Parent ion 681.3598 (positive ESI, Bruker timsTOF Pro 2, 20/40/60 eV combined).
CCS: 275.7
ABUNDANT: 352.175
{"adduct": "[2M+Na]+", "formula": "C17H23N5O2", "precursor_ion": "C34H46N10NaO4+", "fragments": "352.175 C17H23N5NaO2+"}
